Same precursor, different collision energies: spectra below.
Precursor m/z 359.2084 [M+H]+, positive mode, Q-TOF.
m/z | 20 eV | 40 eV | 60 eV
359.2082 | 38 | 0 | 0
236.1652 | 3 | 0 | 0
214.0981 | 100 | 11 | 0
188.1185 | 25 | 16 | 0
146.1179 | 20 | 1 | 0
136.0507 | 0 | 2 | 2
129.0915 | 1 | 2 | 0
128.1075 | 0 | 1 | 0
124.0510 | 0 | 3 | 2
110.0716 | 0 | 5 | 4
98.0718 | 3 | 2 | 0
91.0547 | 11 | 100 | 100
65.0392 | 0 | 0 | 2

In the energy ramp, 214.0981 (C12H12N3O+) starts as the base peak and 91.0547 (C7H7+) ends as it.
Elemental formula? C19H26N4O3. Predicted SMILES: Cc1cc(NC(=O)NCC2(CO)CCOCC2)n(Cc2ccccc2)n1.
